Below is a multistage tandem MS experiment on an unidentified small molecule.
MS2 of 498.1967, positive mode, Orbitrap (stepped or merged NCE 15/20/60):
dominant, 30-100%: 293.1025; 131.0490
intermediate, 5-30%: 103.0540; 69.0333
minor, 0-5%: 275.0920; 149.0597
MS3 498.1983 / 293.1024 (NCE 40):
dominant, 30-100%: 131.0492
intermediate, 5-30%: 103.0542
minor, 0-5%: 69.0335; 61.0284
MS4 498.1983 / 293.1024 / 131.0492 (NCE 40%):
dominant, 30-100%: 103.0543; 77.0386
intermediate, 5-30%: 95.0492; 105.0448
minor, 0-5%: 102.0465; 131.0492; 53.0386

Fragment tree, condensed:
C23H32NO11+, minus C8H15NO5 gives C15H17O6+, minus C6H10O5 gives C9H7O+
- Adduct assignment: [M+NH4]+
- Formula: C23H28O11
- Predicted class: Fatty Acyls / Fatty acyl glycosides
- Which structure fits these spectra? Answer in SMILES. COC(=O)C1=CC(O)C(O)C(OC2OC(CO)C(O)C(O)C2OC(=O)C=Cc2ccccc2)C1
